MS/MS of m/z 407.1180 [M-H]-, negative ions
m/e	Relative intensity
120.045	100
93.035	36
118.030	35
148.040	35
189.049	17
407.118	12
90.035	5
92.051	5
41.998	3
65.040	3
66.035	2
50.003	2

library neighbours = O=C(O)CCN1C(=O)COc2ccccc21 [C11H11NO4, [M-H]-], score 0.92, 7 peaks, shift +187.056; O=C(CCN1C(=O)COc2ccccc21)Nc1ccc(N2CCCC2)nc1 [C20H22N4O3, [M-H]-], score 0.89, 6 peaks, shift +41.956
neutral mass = 408.1256
candidate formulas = C21H20N4O3S (-0.8 ppm), C13H22ClFN8O2S (-1.5 ppm), C14H25F4N2O3PS (-1.7 ppm), C20H24O7S (+2.5 ppm), C16H29ClF3O2PS (-3.4 ppm); 94 CHNOPSFCl formulas within 5 ppm
formula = C21H20N4O3S
precursor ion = C21H19N4O3S-
diagnostic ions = 41.998 = cyanate
smiles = C(Cn1nc(-c2cccs2)cc1C1CC1)NC(=O)Cn1c(=O)oc2ccccc21
instrument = Orbitrap ID-X, MSn scans merged into one pseudo-MS2
collision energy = NCE 20/30/40/60 merged
